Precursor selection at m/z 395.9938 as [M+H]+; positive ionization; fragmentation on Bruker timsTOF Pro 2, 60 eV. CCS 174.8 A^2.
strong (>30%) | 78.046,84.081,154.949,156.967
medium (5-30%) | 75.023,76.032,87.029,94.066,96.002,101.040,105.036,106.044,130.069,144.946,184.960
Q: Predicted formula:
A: C13H18BrNO4S2
Q: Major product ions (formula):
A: 154.949 C6H4Br+; 130.069 C6H12NS+; 106.044 C4H10OS+; 101.040 C5H9S+; 96.002 C5H4S+; 84.081 C5H10N+; 78.046 C6H6+; 76.032 C6H4+
Q: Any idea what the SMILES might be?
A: COc1ccc(Br)cc1S(=O)(=O)N1CCS(=O)CC(C)C1
